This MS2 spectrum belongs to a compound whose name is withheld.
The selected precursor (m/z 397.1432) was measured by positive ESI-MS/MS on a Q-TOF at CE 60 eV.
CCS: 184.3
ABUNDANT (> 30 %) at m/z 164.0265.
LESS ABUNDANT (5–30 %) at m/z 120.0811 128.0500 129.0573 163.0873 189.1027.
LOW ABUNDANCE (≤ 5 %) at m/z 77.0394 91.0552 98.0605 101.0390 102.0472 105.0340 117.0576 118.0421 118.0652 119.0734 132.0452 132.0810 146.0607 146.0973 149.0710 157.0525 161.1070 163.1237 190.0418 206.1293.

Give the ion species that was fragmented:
[M+H]+
Theoretical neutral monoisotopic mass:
396.1353
Calculated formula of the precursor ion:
C21H22ClN4O2+
Which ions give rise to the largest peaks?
189.1027 C11H13N2O+; 164.0265 C9H7ClN+; 129.0573 C9H7N+; 128.0500 C9H6N+; 120.0811 C8H10N+
Give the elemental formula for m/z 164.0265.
C9H7ClN+
Identify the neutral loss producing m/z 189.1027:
C10H9ClN2O
What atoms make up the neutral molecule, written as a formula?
C21H21ClN4O2
RDBE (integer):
13
Annotated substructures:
amide, aniline nitrogen, benzene ring, indole, piperazine, aryl chloride
Structure, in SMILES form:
NC(=O)c1ccc(N2CCN(C(=O)Cc3c[nH]c4ccc(Cl)cc34)CC2)cc1
